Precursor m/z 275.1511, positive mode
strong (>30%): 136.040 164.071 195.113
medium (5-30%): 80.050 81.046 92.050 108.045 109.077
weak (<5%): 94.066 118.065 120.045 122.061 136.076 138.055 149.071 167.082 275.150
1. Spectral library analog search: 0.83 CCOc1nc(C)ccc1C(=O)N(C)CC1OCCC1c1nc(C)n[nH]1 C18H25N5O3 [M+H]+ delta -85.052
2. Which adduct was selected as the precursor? [M+H]+
3. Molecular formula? C14H18N4O2
4. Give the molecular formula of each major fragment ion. 195.113 C10H15N2O2+; 164.071 C9H10NO2+; 136.040 C7H6NO2+; 108.045 C6H6NO+; 80.050 C5H6N+
5. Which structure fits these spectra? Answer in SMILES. C(C)Oc1nc(C)ccc1C(=O)N(C)Cc1c[nH]cn1
6. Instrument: Bruker timsTOF Pro 2
7. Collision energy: stepped 20/40/60 eV
8. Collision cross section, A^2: 168.5
